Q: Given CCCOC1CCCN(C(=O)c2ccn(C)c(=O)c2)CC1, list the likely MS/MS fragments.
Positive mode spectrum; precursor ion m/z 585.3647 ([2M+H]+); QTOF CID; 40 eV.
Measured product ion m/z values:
136.0396 7 C7H6NO2+
165.0664 2 C8H9N2O2+
177.0663 30 C9H9N2O2+
233.1290 90 C13H17N2O2+
293.1869 100 C16H25N2O3+
